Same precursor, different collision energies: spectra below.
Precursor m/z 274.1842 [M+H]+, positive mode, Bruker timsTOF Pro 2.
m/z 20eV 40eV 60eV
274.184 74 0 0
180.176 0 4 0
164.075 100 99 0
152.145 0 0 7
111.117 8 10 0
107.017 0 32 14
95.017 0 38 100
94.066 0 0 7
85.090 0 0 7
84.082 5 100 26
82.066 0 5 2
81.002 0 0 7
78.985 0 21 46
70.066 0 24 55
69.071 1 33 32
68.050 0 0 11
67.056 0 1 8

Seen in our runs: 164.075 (C6H14NO2S+) tops the low-energy scan, 95.017 (C2H7O2S+) tops the high-energy scan.
Assigned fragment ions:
164.075 C6H14NO2S+, 107.017 C3H7O2S+, 95.017 C2H7O2S+, 84.082 C5H10N+, 78.985 CH3O2S+, 70.066 C4H8N+, 69.071 C5H9+, 68.050 C4H6N+
Best-fit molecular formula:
C14H27NO2S
Which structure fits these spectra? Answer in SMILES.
CCC1CCC(N(CCS(C)(=O)=O)C2CC2)CC1
